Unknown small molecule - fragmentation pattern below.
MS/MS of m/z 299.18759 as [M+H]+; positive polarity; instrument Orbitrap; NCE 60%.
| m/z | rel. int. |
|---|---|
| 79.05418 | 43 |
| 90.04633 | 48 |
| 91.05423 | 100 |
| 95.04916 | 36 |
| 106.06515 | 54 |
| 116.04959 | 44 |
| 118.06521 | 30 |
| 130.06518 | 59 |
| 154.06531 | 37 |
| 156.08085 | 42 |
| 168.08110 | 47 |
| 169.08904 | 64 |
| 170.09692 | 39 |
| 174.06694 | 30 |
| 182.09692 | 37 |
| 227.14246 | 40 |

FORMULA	C17H22N4O
SMILES	CCC(=O)NCc1cccc(-n2cc(C3CCCC3)nn2)c1
